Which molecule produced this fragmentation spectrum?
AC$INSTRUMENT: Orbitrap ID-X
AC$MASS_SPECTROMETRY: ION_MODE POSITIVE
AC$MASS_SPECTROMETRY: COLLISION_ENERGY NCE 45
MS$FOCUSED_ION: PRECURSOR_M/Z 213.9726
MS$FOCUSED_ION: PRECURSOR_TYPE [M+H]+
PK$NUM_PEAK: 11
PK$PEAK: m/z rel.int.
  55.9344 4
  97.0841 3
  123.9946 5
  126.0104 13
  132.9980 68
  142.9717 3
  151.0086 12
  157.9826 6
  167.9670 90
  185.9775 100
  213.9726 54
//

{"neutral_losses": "CO (carbon monoxide) to 185.9775, CH2O2 (formic acid (or H2O + CO)) to 167.9670", "formula": "C8H4ClNO2S", "smiles": "O=C(O)c1nc2cc(Cl)ccc2s1"}
